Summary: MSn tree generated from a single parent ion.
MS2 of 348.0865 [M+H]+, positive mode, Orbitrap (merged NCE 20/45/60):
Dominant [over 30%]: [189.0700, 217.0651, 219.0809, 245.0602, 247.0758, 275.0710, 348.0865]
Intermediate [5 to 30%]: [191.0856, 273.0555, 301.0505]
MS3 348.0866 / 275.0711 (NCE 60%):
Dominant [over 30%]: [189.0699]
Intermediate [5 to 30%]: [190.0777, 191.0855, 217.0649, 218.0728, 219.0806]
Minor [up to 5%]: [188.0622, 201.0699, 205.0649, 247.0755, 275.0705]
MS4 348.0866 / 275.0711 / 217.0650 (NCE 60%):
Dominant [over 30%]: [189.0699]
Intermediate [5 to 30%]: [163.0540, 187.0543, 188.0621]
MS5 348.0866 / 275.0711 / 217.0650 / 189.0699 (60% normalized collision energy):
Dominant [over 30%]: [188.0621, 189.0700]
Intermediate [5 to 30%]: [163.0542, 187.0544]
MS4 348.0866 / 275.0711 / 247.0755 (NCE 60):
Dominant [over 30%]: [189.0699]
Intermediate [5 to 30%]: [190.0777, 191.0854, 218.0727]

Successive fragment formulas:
C20H14NO5+, minus C2H3NO2 gives C18H11O3+, minus C2H2O2 gives C16H9O+, minus CO gives C15H9+
C20H14NO5+, minus C2H3NO2 gives C18H11O3+, minus CO gives C17H11O2+
{"formula": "C20H13NO5", "smiles": "O=C1NCc2c1cc1ccc3c(c1c2-c1ccc2c(c1)OCO2)OCO3", "name": "Helioxanthin derivative 5-4-2"}
